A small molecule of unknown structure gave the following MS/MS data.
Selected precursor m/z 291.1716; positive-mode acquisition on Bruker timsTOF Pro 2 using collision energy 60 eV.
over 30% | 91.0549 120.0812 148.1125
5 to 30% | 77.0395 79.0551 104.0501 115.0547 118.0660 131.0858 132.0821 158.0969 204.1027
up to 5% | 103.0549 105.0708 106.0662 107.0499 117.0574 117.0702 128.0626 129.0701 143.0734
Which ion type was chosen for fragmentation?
[M+H]+
What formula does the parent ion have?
C16H23N2O3+
What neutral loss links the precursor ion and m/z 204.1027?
C4H9NO
Key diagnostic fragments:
91.0549 = benzyl/tropylium; 77.0395 = phenyl
State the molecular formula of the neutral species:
C16H22N2O3
Top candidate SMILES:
CCN(C)C(C(=O)N1CCC(C(=O)O)C1)c1ccccc1
